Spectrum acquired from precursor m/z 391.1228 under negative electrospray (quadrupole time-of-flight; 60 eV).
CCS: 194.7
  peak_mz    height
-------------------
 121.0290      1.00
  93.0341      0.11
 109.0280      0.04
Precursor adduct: [M-H]-. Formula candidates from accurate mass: C20H22ClFN2O3 (-0.6 ppm), C12H28N2O8S2 (+3.5 ppm), C17H26Cl2N2O4 (+7.9 ppm), C16H28Cl2F2O4 (-8.1 ppm), C14H22F2N6OS2 (+9.2 ppm); 149 CHNOPSFCl formulas within 10 ppm. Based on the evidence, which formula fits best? C20H22ClFN2O3. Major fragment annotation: 121.0290 C7H5O2-; 109.0280 C6H5O2-; 93.0341 C6H5O-. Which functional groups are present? phenol, urea, benzene ring, aryl fluoride, aryl chloride. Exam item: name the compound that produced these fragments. N-[2-(3-chloro-2-fluorophenyl)-2-methylpropyl]-8-hydroxy-2,3,4,5-tetrahydro-1,4-benzoxazepine-4-carboxamide. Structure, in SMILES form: CC(C)(CNC(=O)N1CCOc2cc(O)ccc2C1)c1cccc(Cl)c1F.
